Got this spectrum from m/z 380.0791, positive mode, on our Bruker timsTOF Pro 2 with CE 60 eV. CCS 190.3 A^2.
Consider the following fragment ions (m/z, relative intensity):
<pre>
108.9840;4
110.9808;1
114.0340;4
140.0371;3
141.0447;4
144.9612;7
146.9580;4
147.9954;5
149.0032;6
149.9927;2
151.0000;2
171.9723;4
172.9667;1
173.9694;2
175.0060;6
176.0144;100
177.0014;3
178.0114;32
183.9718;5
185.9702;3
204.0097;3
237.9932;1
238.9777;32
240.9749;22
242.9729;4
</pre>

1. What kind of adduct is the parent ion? [M+H]+
2. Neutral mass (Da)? 379.0715
3. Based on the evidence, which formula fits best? C15H15Cl2N7O
4. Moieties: amide; benzene ring; pyrazole; aryl chloride
5. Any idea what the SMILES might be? CCCC(NC(=O)c1ccn(-c2ccc(Cl)cc2Cl)n1)c1nnn[nH]1
